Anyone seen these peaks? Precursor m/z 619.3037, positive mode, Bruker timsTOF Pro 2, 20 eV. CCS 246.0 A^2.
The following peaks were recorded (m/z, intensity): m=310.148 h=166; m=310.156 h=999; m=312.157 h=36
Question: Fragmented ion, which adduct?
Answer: [2M+H]+
Question: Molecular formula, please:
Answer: C18H19N3O2
Question: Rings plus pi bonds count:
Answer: 11
